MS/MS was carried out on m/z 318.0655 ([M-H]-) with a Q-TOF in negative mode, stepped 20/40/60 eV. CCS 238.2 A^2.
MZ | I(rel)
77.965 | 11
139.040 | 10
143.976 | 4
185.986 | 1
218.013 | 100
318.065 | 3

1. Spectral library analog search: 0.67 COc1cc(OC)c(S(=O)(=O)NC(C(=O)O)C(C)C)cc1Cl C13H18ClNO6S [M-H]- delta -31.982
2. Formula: C12H17NO7S
3. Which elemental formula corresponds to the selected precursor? C12H16NO7S-
4. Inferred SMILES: COC(=O)c1cc(S(=O)(=O)NC(C)(C)CC(=O)O)oc1C
